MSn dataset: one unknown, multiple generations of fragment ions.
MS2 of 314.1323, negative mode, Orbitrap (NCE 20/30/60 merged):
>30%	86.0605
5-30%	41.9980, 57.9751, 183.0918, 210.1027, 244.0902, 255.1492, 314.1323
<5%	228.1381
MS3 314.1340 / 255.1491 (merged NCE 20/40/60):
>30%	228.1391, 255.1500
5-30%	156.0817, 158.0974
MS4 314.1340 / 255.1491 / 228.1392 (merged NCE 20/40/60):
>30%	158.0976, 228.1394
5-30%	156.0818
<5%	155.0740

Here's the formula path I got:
C17H20N3OS-, minus CHNS gives C16H19N2O-, minus CHN gives C15H18NO-
{"adduct": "[M-H]-", "formula": "C17H21N3OS", "smiles": "CCCC(=O)NC(=S)Nc1ccc(C2(C#N)CCCC2)cc1"}
